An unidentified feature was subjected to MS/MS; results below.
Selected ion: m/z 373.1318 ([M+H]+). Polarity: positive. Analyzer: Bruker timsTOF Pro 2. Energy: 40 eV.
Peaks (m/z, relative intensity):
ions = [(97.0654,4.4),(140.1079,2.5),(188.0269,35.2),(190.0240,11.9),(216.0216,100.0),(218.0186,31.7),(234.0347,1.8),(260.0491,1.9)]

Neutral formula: C20H21ClN2O3
Common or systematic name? 4-[2-chloro-5-(pyridin-2-yl)benzoyl]-1,9-dioxa-4-azaspiro[5.5]undecane
Putative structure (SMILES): O=C(c1cc(-c2ccccn2)ccc1Cl)N1CCOC2(CCOCC2)C1
